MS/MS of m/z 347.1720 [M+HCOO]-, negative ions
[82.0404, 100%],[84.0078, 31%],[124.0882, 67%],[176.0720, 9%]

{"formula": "C16H22N4O2", "fragments": "176.0720 C10H10NO2-, 124.0882 C6H10N3-, 84.0078 C3H2NO2-, 82.0404 C3H4N3-", "groups": "alcohol; urea; benzene ring; pyrazole", "smiles": "CC(C)n1nccc1NC(=O)NC(CO)Cc1ccccc1", "name": "1-[(2R)-1-hydroxy-3-phenylpropan-2-yl]-3-[1-(propan-2-yl)-1H-pyrazol-5-yl]urea", "instrument": "Bruker timsTOF Pro 2", "collision_energy": "40 eV", "ccs": "186.0"}
